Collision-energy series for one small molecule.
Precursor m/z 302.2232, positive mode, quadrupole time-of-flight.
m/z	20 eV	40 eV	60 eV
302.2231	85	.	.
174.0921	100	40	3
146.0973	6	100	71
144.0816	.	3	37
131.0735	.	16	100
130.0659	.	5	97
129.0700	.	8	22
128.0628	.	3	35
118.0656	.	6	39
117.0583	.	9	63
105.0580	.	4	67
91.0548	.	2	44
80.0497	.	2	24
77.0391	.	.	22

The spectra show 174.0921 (C11H12NO+) as the strongest signal at low energy, with 131.0735 (C9H9N+) taking its place at high energy.
Adduct: [M+H]+
Fragments: 174.0921 C11H12NO+; 146.0973 C10H12N+; 144.0816 C10H10N+; 131.0735 C9H9N+; 130.0659 C9H8N+; 129.0700 C10H9+; 128.0628 C10H8+; 118.0656 C8H8N+
Formula: C18H27N3O
Smiles: CCN1CCCC(NC(=O)c2cc(C3CC3)[nH]c2C2CC2)C1
